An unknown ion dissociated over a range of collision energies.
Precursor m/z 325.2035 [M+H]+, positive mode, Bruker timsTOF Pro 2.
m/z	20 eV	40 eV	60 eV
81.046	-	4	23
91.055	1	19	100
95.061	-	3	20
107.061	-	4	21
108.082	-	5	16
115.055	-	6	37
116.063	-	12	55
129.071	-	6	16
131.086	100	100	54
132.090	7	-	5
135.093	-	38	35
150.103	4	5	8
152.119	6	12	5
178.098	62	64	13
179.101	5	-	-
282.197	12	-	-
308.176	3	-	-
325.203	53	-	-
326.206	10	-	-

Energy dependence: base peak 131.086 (C10H11+) at low CE -> 91.055 (C7H7+) at high CE.
{"fragments": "178.098 C9H12N3O+; 152.119 C8H14N3+; 135.093 C8H11N2+; 131.086 C10H11+; 129.071 C10H9+; 116.063 C9H8+; 115.055 C9H7+; 108.082 C7H10N+", "formula": "C19H24N4O", "smiles": "O=C(NCc1ccc(C2CC2)cc1)N1CCC(c2c[nH]cn2)CC1"}
